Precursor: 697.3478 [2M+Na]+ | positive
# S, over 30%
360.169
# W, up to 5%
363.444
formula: C20H23N3O2
rdbe: 11
instrument: Bruker timsTOF Pro 2
collision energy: 20 eV
ccs: 272.4
